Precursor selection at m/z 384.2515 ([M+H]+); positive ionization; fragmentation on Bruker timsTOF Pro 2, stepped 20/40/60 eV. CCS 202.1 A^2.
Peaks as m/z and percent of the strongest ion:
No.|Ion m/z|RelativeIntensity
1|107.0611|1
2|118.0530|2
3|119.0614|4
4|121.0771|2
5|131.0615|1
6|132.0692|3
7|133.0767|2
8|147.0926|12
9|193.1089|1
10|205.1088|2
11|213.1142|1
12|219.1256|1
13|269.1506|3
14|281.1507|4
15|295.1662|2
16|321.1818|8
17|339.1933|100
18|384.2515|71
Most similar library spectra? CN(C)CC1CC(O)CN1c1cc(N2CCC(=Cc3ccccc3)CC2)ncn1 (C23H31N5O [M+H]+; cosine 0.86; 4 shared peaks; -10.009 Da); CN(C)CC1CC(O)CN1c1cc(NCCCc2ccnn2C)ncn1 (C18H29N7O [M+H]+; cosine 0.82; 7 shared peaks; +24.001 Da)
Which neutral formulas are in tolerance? C18H38ClNO5 (+1.0 ppm), C20H29N7O (+2.3 ppm), C18H39FNO2PS (+5.0 ppm); 35 CHNOPSFCl formulas within 10 ppm
Neutral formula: C20H29N7O
Neutral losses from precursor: C2H7N (dimethylamine or ethylamine) to 339.1933
Annotated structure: CN(C)CC1CC(O)CN1c1cc(N2CCC(c3ncccn3)CC2)ncn1
